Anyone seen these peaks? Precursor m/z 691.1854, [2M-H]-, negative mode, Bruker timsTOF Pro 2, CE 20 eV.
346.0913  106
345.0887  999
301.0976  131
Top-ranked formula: C17H15FN2O5.
